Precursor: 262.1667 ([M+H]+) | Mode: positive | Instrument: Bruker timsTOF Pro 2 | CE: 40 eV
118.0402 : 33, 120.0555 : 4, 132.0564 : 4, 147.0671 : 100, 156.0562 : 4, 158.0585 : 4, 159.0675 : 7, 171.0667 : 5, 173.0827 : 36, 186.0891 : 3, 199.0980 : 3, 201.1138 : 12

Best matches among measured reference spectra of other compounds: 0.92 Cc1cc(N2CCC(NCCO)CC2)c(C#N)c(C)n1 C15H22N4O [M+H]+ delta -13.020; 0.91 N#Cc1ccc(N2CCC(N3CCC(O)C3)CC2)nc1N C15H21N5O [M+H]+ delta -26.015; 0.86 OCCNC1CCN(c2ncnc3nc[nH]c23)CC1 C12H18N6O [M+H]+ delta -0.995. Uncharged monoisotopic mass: 261.1590. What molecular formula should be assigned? C13H19N5O. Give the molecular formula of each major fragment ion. 201.1138 C11H13N4+; 173.0827 C9H9N4+; 159.0675 C8H7N4+; 147.0671 C7H7N4+; 118.0402 C6H4N3+. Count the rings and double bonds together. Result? 7. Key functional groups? alcohol, secondary amine, nitrile, pyridine, piperidine. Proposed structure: C1CN(c2ccc(C#N)c(N)n2)CCC1NCCO.
